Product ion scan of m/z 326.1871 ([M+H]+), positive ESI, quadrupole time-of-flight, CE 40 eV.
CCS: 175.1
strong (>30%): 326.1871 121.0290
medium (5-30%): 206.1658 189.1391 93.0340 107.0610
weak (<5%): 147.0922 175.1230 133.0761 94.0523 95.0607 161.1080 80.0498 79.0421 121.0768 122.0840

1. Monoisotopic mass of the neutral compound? 325.1790
2. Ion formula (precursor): C19H24N3O2+
3. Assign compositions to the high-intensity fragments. 206.1658 C12H20N3+, 189.1391 C12H17N2+, 121.0290 C7H5O2+, 107.0610 C6H7N2+, 93.0340 C6H5O+
4. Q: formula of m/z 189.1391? C12H17N2+
5. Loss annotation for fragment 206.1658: C7H4O2
6. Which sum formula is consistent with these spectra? C19H23N3O2
7. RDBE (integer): 10
8. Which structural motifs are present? amide; phenol; benzene ring; pyridine; piperidine
9. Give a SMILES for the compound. O=C(NCCC1CCN(c2ccncc2)CC1)c1cccc(O)c1
10. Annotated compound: 3-hydroxy-N-{2-[1-(pyridin-4-yl)piperidin-4-yl]ethyl}benzamide
